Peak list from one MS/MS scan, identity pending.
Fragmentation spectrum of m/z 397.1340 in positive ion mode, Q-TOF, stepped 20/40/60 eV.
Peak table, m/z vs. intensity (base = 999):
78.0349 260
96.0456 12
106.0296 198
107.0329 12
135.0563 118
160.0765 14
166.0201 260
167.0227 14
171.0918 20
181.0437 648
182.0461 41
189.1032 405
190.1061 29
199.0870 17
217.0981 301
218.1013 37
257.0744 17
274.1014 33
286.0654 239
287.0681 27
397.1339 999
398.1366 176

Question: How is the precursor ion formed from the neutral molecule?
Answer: [M+H]+
Question: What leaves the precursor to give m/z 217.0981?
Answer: C8H8N2OS
Question: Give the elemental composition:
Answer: C20H20N4O3S
Question: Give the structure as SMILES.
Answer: COc1cccc2sc(NC(=O)C3CCN(C(=O)c4ccccn4)CC3)nc12
